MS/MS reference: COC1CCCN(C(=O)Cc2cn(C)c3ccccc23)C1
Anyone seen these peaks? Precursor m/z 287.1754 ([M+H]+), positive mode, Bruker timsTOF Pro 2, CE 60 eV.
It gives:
Intense [30-100%]: 144.081 [C10H10N+] | Moderate [5-30%]: 77.039 [C6H5+] / 84.081 [C5H10N+] / 103.055 / 115.055 [C9H7+] / 117.070 / 127.054 [C10H7+] / 128.050 [C9H6N+] / 143.074 [C10H9N+] | Faint [0-5%]: 91.054 / 102.046 / 117.057 [C8H7N+] / 118.067 [C8H8N+] / 142.066 [C10H8N+]
